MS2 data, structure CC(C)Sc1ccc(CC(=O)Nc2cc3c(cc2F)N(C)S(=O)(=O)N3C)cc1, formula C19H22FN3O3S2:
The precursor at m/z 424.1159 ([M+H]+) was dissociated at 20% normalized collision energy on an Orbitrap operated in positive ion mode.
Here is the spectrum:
abundant (above 30% of base peak): 151.021 [C8H7OS+] / 360.153 [C19H23FN3OS+] / 424.115 [C19H23FN3O3S2+] | less abundant (5-30%): 165.073 [C10H13S+] / 168.093 [C8H11FN3+] / 232.055 [C8H11FN3O2S+] / 318.107 [C16H17FN3OS+] / 382.068 | low abundance (below 5%): 123.026 [C7H7S+]
